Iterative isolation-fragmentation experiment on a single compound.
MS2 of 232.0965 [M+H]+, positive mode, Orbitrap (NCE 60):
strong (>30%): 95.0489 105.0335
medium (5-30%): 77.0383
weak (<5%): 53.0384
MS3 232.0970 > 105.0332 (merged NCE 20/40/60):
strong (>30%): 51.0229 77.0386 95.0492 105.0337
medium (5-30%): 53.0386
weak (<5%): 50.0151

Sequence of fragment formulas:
C13H14NO3+ -(C6H9NO2)-> C7H5O+
Formula: C13H13NO3
Smiles: O=C(c1ccccc1)N1CC2CC1(C(=O)O)C2
